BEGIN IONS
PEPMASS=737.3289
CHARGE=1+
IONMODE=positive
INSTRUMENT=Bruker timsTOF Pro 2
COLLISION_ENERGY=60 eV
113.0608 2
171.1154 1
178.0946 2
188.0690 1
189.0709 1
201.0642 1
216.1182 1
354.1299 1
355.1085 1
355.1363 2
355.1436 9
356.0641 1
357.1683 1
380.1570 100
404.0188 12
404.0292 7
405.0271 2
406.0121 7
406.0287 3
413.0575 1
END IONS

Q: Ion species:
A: [2M+Na]+
Q: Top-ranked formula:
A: C19H23N3O4
Q: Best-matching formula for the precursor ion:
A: C38H46N6NaO8+
Q: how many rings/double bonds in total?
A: 10
Q: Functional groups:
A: amide; methoxy; benzene ring; pyrazole
Q: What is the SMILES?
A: COc1ccc2c(c1)CN(C(=O)c1n[nH]c3c1CC(C)OC3C)CCO2
